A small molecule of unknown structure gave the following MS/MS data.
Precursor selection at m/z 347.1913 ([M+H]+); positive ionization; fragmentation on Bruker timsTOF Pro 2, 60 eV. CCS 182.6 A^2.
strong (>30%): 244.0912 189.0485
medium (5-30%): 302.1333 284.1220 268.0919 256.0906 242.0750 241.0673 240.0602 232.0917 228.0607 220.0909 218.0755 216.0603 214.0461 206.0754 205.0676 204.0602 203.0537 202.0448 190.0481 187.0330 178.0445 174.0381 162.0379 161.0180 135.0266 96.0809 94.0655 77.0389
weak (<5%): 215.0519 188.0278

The [M+H]+ assignment implies a neutral mass of 347.1913 - 1.0073 = 346.1840 Da.
Candidates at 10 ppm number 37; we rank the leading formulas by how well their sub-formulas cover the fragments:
C18H26N4OS +3.7 ppm, 93%
C16H28FN2O3P +5.4 ppm, 75%
C10H22N10O4 +4.3 ppm, 72%
C15H24F2N4O3 +6.9 ppm, 65%
m/z 174.0381 fits C10H8NS+ from C18H26N4OS but has no sub-formula in C16H28FN2O3P.
We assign C18H26N4OS, which fits the MS/MS peaks best (+3.7 ppm; RDBE = 8).
Given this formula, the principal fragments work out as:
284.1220 C16H18N3S+, loss of C2H9NO
244.0912 C13H14N3S+, loss of C5H13NO
206.0754 C10H12N3S+, loss of C8H15NO
204.0602 C10H10N3S+, loss of C8H17NO
189.0485 C10H9N2S+, loss of C8H18N2O
Suggested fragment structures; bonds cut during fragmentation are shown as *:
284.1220 *CC1(*)CCCN(c2ncnc3sc4c(c23)CCCC4)C1
206.0754 *N(*)c1ncnc2sc3c(c12)CCCC3
204.0602 *N(*)c1ncnc2sc3c(c12)CCCC3
189.0485 *c1ncnc2sc3c(c12)CCCC3
The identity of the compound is CN(C)CC1(O)CCCN(c2ncnc3sc4c(c23)CCCC4)C1, formula C18H26N4OS.
